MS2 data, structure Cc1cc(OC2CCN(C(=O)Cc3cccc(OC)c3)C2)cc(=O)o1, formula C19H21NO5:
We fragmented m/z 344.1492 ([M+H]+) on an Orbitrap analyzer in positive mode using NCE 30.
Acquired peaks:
+ (0-5%): m/z 121.064 [C8H9O+] / 202.123 [C13H16NO+]
++ (5-30%): m/z 127.039 [C6H7O3+] / 218.118 [C13H16NO2+]
+++ (30-100%): m/z 70.065 [C4H8N+]
